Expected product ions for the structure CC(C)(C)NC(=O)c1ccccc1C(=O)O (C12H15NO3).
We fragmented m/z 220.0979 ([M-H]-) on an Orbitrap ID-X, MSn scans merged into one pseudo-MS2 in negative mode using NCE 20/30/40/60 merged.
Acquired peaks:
5-30% at m/z 41.9983 [CNO-], 120.0453 [C7H6NO-], 220.0970 [C12H14NO3-].
>30% at m/z 176.1075 [C11H14NO-].
